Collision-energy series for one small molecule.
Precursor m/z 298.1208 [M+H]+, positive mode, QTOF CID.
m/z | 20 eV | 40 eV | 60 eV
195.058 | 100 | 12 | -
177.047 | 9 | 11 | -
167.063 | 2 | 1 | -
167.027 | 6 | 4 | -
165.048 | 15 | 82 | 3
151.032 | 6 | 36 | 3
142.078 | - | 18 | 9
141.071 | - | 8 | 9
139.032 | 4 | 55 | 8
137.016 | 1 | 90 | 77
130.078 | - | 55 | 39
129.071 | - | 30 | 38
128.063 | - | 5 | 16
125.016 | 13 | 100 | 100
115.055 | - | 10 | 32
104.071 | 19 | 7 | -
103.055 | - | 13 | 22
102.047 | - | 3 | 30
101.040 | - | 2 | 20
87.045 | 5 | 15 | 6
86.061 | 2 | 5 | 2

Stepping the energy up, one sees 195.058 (C11H12ClO+) lose its lead to 125.016 (C7H6Cl+).
{"fragments": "195.058 C11H12ClO+; 177.047 C11H10Cl+; 165.048 C10H10Cl+; 151.032 C9H8Cl+; 142.078 C11H10+; 139.032 C8H8Cl+; 137.016 C8H6Cl+; 130.078 C10H10+", "formula": "C15H20ClNO3", "smiles": "O=C(O)CCCNC1(c2ccc(Cl)cc2)CCOCC1"}
